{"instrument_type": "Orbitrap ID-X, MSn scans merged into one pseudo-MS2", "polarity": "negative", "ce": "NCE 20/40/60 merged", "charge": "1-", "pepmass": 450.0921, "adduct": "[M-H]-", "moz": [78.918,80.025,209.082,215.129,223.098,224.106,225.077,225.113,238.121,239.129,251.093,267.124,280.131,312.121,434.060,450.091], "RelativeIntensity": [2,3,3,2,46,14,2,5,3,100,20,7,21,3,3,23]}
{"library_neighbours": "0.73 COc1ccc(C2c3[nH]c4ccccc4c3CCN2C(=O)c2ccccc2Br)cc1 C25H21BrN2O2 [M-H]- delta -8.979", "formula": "C22H22BrN5O", "fragments": "280.131 C16H16N4O-, 239.129 C14H15N4-, 223.098 C13H11N4-", "rdbe": "14", "smiles": "CC(C)(C)c1ccc(-c2nc3nc(CNc4ccc(Br)cc4)cc(=O)n3[nH]2)cc1", "name": "5-{[(4-BROMOPHENYL)AMINO]METHYL}-2-(4-TERT-BUTYLPHENYL)-4H,7H-[1,2,4]TRIAZOLO[1,5-A]PYRIMIDIN-7-ONE"}
